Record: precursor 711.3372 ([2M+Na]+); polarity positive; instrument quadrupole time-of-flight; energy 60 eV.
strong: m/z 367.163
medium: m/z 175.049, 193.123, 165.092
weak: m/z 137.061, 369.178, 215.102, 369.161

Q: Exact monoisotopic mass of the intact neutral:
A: 344.1736
Q: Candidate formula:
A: C19H24N2O4
Q: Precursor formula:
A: C38H48N4NaO8+
Q: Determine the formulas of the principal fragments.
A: 367.163 C19H24N2NaO4+; 193.123 C12H17O2+; 175.049 C7H8N2NaO2+
Q: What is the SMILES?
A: CCOc1ccc(C(C)NC(=O)c2coc(C3CC3)n2)cc1OCC
